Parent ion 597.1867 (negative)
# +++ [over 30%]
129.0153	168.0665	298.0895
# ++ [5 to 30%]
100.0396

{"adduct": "[2M-H]-", "neutral_mass": "299.0969", "formula": "C14H15F2NO4", "fragments": "298.0895 C14H14F2NO4-, 168.0665 C8H10NO3-, 100.0396 C4H6NO2-", "smiles": "O=C(CCCOc1ccc(F)cc1F)NC1(C(=O)O)CC1", "instrument": "Bruker timsTOF Pro 2", "collision_energy": "20/40/60 eV combined", "ccs": "231.4"}
